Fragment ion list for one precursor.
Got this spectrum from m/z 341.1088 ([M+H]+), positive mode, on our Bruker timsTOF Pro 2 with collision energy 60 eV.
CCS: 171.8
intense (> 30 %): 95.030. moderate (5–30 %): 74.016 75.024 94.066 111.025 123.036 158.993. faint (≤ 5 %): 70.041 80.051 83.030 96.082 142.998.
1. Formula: C14H17FN4O3S
2. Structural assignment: O=S(=O)(c1ccccc1F)N1CCCC(O)(Cn2ccnn2)C1
